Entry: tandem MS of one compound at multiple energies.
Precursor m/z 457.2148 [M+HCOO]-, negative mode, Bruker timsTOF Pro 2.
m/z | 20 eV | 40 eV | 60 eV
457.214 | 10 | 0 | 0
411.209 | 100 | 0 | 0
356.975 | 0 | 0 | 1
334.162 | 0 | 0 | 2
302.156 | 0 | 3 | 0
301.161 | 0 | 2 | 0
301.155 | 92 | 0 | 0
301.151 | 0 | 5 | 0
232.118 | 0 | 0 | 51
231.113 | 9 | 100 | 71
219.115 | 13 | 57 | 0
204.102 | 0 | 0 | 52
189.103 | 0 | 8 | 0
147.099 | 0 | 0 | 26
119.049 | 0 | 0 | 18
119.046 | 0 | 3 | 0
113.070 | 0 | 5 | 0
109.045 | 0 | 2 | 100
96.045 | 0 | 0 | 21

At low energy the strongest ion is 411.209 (C24H28FN2O3-), but at high energy 109.045 (C7H6F-) outgrows it.
1. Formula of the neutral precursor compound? C24H29FN2O3
2. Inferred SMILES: O=C(NC1CCOC(c2ccccc2)C1)N1CCC(O)(Cc2ccc(F)cc2)CC1
